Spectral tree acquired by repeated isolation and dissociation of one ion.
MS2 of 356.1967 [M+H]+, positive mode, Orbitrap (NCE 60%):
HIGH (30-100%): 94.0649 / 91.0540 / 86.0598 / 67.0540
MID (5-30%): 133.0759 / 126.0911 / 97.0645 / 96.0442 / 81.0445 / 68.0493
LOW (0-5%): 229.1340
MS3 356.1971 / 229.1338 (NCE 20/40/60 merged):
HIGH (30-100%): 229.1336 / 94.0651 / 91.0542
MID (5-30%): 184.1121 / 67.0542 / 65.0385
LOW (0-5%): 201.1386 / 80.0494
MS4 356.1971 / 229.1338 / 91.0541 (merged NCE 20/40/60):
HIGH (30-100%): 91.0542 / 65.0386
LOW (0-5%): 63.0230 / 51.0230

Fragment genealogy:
C20H26N3O3+, minus C6H9NO2 gives C14H17N2O+, minus C7H10N2O gives C7H7+
{"formula": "C20H25N3O3", "smiles": "O(CC1CC(OC)CN1CC(=O)NCc1ccccc1)c1cccnc1"}
